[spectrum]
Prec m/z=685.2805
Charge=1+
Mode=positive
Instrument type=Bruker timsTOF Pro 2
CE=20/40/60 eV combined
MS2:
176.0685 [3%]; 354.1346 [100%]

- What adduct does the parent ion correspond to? [2M+Na]+
- Empirical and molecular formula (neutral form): C16H18FN5O2
- What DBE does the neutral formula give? 10
- Which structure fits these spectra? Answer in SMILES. O=C(CCCNC(=O)C1CC1)Nc1nc(-c2ccccc2F)n[nH]1
